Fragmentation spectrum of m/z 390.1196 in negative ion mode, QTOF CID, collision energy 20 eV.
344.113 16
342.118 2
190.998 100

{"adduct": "[M+HCOO]-", "formula": "C16H21F2NO3S", "precursor_ion": "C17H22F2NO5S-", "rdbe": "6", "smiles": "CS(=O)(=O)c1ccc(F)c(C(=O)NC2CCCCCCC2)c1F"}
